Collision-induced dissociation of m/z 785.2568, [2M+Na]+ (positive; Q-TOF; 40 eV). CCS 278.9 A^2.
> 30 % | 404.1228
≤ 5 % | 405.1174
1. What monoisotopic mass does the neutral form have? 381.1334
2. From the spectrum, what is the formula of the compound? C15H22F3N3O3S
